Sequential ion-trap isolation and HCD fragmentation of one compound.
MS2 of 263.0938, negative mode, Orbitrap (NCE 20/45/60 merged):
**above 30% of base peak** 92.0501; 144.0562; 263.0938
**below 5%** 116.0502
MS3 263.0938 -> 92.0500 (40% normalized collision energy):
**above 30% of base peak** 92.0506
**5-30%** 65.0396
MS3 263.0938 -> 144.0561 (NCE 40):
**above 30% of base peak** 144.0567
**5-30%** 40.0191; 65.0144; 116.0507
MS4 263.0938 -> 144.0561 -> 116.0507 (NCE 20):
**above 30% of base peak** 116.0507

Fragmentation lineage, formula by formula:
C15H11N4O- -(C9H5N3O)-> C6H6N-
C15H11N4O- -(C7H5NO)-> C8H6N3- -(N2)-> C8H6N-
Q: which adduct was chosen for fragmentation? [M-H]-. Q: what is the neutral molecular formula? C15H12N4O. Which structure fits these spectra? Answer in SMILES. O=C(Nc1ccccc1)c1cn[nH]c1-c1ccccn1.
